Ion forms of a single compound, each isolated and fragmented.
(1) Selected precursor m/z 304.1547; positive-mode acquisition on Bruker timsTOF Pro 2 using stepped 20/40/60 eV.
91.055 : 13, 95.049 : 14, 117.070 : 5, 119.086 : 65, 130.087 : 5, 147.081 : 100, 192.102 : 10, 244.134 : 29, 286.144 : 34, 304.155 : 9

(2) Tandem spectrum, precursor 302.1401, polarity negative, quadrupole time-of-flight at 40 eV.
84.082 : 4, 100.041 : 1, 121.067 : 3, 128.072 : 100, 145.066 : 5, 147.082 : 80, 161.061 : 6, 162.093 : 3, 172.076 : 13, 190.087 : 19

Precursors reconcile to 303.1474 from 304.1547 as [M+H]+, 303.1474 from 302.1401 as [M-H]-.
FORMULA	C17H21NO4
FRAGMENTS	from the [M-H]- precursor, 190.087 C11H12NO2-; 172.076 C11H10NO-; 161.061 C10H9O2-; 147.082 C10H11O-; 128.072 C6H10NO2-
SMILES	Cc1cc2c(cc1C)C(C(=O)NC1(CC(=O)O)CCC1)CO2
